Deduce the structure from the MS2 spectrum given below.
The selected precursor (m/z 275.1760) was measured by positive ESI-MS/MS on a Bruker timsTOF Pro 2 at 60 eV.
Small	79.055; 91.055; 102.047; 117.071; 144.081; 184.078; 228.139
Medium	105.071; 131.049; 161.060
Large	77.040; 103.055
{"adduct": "[M+H]+", "formula": "C16H22N2O2", "smiles": "c12c(cccc1C(=O)N1CCCCC1CN)COCC2"}
